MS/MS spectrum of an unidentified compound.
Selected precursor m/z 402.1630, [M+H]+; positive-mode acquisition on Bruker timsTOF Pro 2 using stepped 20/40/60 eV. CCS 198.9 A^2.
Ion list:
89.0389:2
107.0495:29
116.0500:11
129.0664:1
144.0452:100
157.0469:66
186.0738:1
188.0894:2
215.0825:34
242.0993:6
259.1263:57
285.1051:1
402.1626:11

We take [M+H]+, so the intact neutral weighs 402.1630 - 1.0073 = 401.1557 Da.
Mass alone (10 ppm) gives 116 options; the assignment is C21H21F2N3O3, error +1.6 ppm, RDBE 12.
Formulas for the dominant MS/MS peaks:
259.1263 C12H17F2N2O2+, loss of C9H5NO
242.0993 C12H14F2NO2+, loss of C9H8N2O
157.0469 C8H7F2O+, loss of C13H15N3O2
116.0500 C8H6N+, loss of C13H16F2N2O3
107.0495 C7H7O+, loss of C14H15F2N3O2; hydroxybenzyl
Fragment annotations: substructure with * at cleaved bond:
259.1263 *NCCC(=O)N(C)Cc1ccc(OC(F)F)cc1
242.0993 *CCC(=O)N(C)Cc1ccc(OC(F)F)cc1
157.0469 *Cc1ccc(OC(F)F)cc1
116.0500 *c1c[nH]c2ccccc12
Final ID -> c1cccc2c(C(=O)NCCC(=O)N(C)Cc3ccc(OC(F)F)cc3)c[nH]c12 | C21H21F2N3O3
